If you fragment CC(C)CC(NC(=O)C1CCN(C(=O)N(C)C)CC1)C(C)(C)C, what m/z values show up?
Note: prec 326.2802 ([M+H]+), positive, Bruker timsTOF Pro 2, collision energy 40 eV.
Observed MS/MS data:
67.0547   9.2 C5H7+ | 69.0703   6.4 C5H9+ | 71.0860   11.8 C5H11+ | 72.0449   13.5 C3H6NO+ | 84.0812   8.6 C5H10N+ | 110.0610   39.5 C6H8NO+ | 111.0924   2.9 C6H11N2+ | 112.0766   100.0 C6H10NO+ | 138.0559   12.7 C7H8NO2+ | 155.0826   20.4 C7H11N2O2+ | 238.2170   6.2 C15H28NO+ | 281.2212   7.6
Ion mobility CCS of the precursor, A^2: 184.1
